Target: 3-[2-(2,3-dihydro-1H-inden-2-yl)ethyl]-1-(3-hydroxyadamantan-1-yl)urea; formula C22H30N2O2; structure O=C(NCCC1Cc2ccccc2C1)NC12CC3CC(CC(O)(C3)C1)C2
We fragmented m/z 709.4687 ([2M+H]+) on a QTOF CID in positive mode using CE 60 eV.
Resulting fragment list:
**Tall, >30%** 355.2386 [C22H31N2O2+]	205.1341 [C12H17N2O+]
**Medium, 5-30%** 162.1281 [C11H16N+]	151.1121 [C10H15O+]	145.1018 [C11H13+]
**Short, <5%** 150.1283 [C10H16N+]	93.0703 [C7H9+]
